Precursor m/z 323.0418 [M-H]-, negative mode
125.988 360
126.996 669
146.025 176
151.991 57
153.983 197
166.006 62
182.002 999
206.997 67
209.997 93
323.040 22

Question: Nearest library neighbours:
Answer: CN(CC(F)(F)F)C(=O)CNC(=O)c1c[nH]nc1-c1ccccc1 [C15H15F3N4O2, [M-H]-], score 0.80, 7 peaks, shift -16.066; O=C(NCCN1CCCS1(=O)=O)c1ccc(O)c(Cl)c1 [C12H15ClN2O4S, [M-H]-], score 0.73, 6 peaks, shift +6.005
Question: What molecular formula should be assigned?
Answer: C12H12ClF3N2O3
Question: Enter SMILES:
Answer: CN(CC(F)(F)F)C(=O)CNC(=O)c1ccc(O)c(Cl)c1
Question: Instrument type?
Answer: Bruker timsTOF Pro 2
Question: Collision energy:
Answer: 40 eV
Question: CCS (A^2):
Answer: 171.3
